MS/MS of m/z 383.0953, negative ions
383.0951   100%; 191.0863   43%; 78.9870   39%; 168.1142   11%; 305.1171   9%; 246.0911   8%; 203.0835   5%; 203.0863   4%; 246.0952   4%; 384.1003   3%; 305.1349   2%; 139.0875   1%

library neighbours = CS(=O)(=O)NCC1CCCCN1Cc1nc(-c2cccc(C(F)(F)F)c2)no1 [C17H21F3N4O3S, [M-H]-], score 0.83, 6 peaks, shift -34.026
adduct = [M-H]-
neutral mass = 384.1023
candidate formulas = C16H21ClN4O3S (+0.7 ppm), C11H21N4O9P (-5.3 ppm), C11H18ClF5N4O3 (+9.9 ppm); 167 CHNOPSFCl formulas within 10 ppm
formula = C16H21ClN4O3S
fragments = 305.1171 C15H18ClN4O-; 168.1142 C8H14N3O-; 78.9870 CH3O2S-
rdbe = 8
smiles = CS(=O)(=O)NCC1CCCCN1Cc1nc(-c2cccc(Cl)c2)no1
name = N-[(1-{[3-(3-chlorophenyl)-1,2,4-oxadiazol-5-yl]methyl}piperidin-2-yl)methyl]methanesulfonamide
instrument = Bruker timsTOF Pro 2
collision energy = 20 eV
ccs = 197.8
